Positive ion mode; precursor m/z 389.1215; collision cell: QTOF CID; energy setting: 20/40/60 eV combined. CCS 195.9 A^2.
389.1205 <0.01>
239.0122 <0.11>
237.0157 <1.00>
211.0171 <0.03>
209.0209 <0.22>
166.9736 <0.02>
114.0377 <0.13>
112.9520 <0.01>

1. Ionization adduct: [M+H]+
2. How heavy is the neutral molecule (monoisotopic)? 388.1140
3. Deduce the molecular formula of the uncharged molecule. C17H20N6OS2
4. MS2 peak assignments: 237.0157 C10H9N2OS2+
5. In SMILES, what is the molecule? O=C(c1cc2sc(N3CCCC3)nc2s1)N1CCC(n2cncn2)CC1
